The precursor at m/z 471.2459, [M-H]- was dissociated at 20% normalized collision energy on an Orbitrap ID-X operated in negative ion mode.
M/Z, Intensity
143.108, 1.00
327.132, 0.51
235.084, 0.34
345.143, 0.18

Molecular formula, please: C21H36N4O8
Any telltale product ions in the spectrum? 143.108 = fatty acyl carboxylate 8:0
Best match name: Laninamivir octanoate
Elucidated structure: O(C)C(C(O)COC(=O)CCCCCCC)C1OC(C(=O)O)=CC(N=C(N)N)C1NC(C)=O
